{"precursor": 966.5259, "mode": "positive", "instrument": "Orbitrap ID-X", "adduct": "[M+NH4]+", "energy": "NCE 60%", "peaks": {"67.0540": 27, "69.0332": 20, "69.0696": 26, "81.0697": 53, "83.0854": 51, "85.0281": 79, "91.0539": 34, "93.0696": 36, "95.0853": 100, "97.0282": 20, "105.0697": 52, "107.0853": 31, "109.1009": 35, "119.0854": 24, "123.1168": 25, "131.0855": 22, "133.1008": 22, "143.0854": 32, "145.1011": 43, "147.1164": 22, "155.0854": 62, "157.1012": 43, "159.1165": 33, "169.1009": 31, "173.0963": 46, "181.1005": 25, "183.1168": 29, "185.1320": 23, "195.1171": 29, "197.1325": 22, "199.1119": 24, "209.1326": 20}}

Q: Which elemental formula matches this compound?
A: C46H76O20
Q: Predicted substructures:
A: alcohol; glycoside; epoxide; steroid-type tetracycle
Q: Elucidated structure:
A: CC(C)=C(C)CC(O)C(C)C1CCC2C3C4OC4C4(O)CC(OC5OC(CO)C(OC6OC(CO)C(OC7OC(CO)C(O)C(O)C7O)C(O)C6O)C(O)C5O)CC(O)C4(C)C3CCC12C
